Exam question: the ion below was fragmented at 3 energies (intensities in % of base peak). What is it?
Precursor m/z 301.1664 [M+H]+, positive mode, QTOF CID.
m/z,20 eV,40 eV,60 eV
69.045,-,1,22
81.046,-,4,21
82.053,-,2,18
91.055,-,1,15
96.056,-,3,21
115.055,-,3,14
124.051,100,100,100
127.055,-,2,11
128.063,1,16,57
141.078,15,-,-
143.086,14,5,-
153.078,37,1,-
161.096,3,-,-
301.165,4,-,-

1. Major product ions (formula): 153.078 C6H9N4O+; 143.086 C11H11+; 141.078 C5H9N4O+; 128.063 C10H8+; 127.055 C10H7+; 124.051 C5H6N3O+; 115.055 C9H7+; 96.056 C4H6N3+
2. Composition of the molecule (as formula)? C16H20N4O2
3. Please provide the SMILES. Cn1cc(NC(=O)NCC2CCOC2c2ccccc2)cn1
